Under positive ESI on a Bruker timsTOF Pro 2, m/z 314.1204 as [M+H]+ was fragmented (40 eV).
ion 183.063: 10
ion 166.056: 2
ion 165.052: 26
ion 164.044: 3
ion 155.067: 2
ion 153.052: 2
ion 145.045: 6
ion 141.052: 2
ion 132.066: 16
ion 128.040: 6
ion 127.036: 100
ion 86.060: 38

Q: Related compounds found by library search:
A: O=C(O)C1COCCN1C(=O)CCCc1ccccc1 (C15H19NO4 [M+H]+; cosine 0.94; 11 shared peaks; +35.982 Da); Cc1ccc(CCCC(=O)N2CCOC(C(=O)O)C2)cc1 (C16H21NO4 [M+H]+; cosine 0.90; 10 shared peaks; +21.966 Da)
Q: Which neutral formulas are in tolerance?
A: C15H17F2NO4 (+1.8 ppm), C10H18ClF2N5O2 (+4.5 ppm), C18H16FNO3 (+5.4 ppm), C14H15N7S (+6.9 ppm); 43 CHNOPSFCl formulas within 10 ppm
Q: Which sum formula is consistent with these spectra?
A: C15H17F2NO4
Q: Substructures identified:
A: carboxylic acid, amide, benzene ring, morpholine, aryl fluoride
Q: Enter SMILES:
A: O=C(O)C1CN(C(=O)CCCc2ccc(F)c(F)c2)CCO1
